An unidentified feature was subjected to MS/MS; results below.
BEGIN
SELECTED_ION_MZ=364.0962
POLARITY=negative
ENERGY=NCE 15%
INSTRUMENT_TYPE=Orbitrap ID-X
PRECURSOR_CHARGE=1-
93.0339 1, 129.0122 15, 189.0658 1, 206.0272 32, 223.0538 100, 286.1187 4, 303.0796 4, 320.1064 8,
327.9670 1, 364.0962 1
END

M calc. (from [M-H]-): 364.0962 + 1.0073 = 365.1035 Da
Of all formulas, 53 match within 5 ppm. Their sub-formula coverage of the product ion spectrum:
C11H20ClN7O3S -0.6 ppm, 94%
C14H21F2N3O2S2 -2.3 ppm, 99%
C16H19N3O5S -2.9 ppm, 99%
Fragment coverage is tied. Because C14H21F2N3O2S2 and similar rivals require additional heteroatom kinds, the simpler C16H19N3O5S is chosen (-2.9 ppm; RDBE 9).
Annotated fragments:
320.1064 C15H18N3O3S-, loss of carbon dioxide (CO2)
286.1187 C15H16N3O3-, loss of CH2O2S
223.0538 C10H11N2O2S-, loss of C6H7NO3
206.0272 C10H8NO2S-, loss of C6H10N2O3
129.0122 C4H5N2OS-, loss of C12H13NO4
Which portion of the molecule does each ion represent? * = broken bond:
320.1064 *C1N2C(=O)C(NC(=O)C(N)c3ccc(O)cc3)C2SC1(C)C
Result: amoxicillin | C16H19N3O5S | CC1(C)SC2C(NC(=O)C(N)c3ccc(O)cc3)C(=O)N2C1C(=O)O
Classification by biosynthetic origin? Amino acids and Peptides > β-lactams
